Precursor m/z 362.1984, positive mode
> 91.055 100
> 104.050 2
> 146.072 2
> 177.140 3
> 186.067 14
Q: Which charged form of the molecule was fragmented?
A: [M+H]+
Q: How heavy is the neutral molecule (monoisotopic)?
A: 361.1903
Q: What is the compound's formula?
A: C21H23N5O
Q: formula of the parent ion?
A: C21H24N5O+
Q: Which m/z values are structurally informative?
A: 91.055 = benzyl/tropylium
Q: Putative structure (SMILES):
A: O=C(Cn1cnc(-c2ccccc2)n1)N1CCN(Cc2ccccc2)CC1
Q: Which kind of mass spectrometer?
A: Bruker timsTOF Pro 2
Q: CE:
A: 40 eV
Q: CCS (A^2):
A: 181.8
